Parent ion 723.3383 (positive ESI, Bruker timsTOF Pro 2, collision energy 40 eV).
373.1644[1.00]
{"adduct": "[2M+Na]+", "formula": "C20H22N4O2", "precursor_ion": "C40H44N8NaO4+"}
